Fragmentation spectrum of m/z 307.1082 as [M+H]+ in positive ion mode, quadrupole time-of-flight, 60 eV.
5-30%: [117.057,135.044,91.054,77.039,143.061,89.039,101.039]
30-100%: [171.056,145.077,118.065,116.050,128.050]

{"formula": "C18H14N2O3", "smiles": "O=C(Cc1ccc2c(c1)OCO2)Nc1cnc2ccccc2c1"}
